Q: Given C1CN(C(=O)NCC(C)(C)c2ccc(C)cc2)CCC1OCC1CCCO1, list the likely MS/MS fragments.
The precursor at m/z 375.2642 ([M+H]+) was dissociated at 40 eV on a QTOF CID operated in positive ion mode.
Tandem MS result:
82.065 3 (C5H8N+),
84.081 100 (C5H10N+),
85.065 11 (C5H9O+),
105.070 13 (C8H9+),
110.061 18 (C6H8NO+),
112.076 4 (C6H10NO+),
127.087 5 (C6H11N2O+),
128.071 3 (C6H10NO2+),
147.118 3 (C11H15+),
168.139 3 (C10H18NO+),
186.149 7 (C10H20NO2+),
190.124 6 (C12H16NO+)
